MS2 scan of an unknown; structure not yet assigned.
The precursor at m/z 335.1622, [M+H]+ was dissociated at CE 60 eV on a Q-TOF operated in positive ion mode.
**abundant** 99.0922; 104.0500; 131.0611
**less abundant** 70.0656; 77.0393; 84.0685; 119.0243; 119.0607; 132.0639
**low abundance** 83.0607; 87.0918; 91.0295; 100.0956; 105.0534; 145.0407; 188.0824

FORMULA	C18H18N6O
GROUPS	amide; tertiary amine; nitrile; benzene ring; piperazine; imidazole
SMILES	C(c1nc2ccccc2[nH]1)N1CCN(C(=O)c2cc(C#N)c[nH]2)CC1
